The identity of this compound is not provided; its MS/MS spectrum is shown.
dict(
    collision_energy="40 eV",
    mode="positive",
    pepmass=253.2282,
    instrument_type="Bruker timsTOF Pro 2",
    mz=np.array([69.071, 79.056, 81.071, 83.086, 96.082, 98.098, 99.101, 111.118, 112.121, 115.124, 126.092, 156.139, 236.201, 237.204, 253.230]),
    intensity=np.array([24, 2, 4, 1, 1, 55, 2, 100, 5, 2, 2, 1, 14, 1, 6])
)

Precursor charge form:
[M+H]+
neutral_monoisotopic_mass:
252.2202
Ion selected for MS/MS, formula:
C15H29N2O+
Product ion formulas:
111.118 C8H15+; 98.098 C6H12N+; 69.071 C5H9+
Formula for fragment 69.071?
C5H9+
Which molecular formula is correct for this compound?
C15H28N2O
Please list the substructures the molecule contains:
amide; secondary amine; piperidine
Which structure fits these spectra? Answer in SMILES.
CC1CCC(C)(C(=O)NCC2CCCCN2)CC1
